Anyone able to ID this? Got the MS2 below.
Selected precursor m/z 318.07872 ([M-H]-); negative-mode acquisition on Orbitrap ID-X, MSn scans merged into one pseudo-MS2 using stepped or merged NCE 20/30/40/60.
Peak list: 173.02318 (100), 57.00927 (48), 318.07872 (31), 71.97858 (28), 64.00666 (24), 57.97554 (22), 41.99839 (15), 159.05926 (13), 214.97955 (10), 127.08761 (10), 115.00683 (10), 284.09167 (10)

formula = C11H18ClN5O2S
groups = amide; pyrazole; aryl chloride
smiles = N(NC(=S)NCCCOCC)C(=O)c1nn(C)cc1Cl
